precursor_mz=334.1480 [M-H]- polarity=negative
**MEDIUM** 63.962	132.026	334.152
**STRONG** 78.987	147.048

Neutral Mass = 335.1555
Candidate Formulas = C18H25NO3S (-0.7 ppm), C14H24F2N3O2P (-6.4 ppm), C16H24F3NOS (+6.6 ppm); 39 CHNOPSFCl formulas within 10 ppm
Formula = C18H25NO3S
Fragments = 147.048 C6H11O2S-; 132.026 C5H8O2S-; 78.987 CH3O2S-; 63.962 O2S-
Smiles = CC1(NC(=O)CC2(CS(C)(=O)=O)CC2)CCc2ccccc2C1
Instrument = Bruker timsTOF Pro 2
Collision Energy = stepped 20/40/60 eV
Ccs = 177.9
